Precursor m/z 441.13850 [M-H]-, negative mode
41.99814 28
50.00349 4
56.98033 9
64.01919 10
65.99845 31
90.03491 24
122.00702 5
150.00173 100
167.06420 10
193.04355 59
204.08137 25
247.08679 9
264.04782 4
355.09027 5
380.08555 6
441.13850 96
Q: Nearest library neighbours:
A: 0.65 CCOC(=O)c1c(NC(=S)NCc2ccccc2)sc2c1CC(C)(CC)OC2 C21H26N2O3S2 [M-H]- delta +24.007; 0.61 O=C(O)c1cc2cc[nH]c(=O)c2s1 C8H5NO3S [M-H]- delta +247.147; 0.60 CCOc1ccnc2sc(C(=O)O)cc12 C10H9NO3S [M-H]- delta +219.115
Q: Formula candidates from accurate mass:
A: C16H25ClF6N2O3 (0.0 ppm), C17H26N6O4S2 (+0.2 ppm), C25H22N4O2S (-1.3 ppm), C25H28ClO3P (-1.5 ppm), C20H25F3N4S2 (-3.4 ppm); 127 CHNOPSFCl formulas within 5 ppm
Q: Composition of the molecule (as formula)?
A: C25H22N4O2S
Q: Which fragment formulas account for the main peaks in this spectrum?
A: 193.04355 C9H9N2OS-; 150.00173 C7H4NOS-; 41.99814 CNO-
Q: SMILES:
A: CN1CCc2c(sc(NC(=O)c3cc(-c4ccccc4)nc4ccccc34)c2C(N)=O)C1
Q: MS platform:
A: Orbitrap ID-X, MSn scans merged into one pseudo-MS2
Q: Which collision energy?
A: merged NCE 20/40/45/60
